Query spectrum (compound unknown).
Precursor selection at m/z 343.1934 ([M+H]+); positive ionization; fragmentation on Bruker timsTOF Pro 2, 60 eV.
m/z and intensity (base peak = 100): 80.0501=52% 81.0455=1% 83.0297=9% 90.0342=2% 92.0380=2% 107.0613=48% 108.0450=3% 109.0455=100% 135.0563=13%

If [M+H]+ is correct, the neutral compound is 343.1934 - 1.0073 = 342.1861 Da.
43 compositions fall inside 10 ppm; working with C19H23FN4O (+1.6 ppm; RDBE 10).
Assign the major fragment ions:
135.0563 C7H7N2O+, loss of C12H17FN2
109.0455 C7H6F+, loss of C12H18N4O; fluorobenzyl
Explained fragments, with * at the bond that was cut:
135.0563 *C(=O)c1c[nH]nc1C1CC1
109.0455 *Cc1ccc(F)cc1
Identification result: 1-(3-cyclopropyl-1H-pyrazole-4-carbonyl)-4-[(4-fluorophenyl)methyl]-1,4-diazepane (C19H23FN4O) with SMILES O=C(c1c[nH]nc1C1CC1)N1CCCN(Cc2ccc(F)cc2)CC1.
